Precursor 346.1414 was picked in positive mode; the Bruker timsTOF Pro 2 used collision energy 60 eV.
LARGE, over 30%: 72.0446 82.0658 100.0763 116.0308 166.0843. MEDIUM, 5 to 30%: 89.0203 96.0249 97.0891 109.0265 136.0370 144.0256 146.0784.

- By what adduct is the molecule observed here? [M+H]+
- Assigned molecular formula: C12H22F3N3O3S
- Assign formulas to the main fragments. 116.0308 C5H4F2N+, 100.0763 C5H10NO+, 72.0446 C3H6NO+
- Give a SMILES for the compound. CCN(CC)C(=O)N1CC(C(F)(F)F)C(S(=O)(=O)N(C)C)C1
- Record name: (3S,4S)-3-(dimethylsulfamoyl)-N,N-diethyl-4-(trifluoromethyl)pyrrolidine-1-carboxamide
